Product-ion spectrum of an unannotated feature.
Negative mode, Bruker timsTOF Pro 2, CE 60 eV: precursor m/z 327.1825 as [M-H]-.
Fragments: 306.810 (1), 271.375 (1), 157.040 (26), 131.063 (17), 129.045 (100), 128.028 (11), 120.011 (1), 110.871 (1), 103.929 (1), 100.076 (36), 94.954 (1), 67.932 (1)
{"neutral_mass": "328.1899", "precursor_ion": "C18H23N4O2-", "formula": "C18H24N4O2", "smiles": "CCCNC(=O)C1CCCN(C(=O)Cc2ccc3cn[nH]c3c2)C1"}
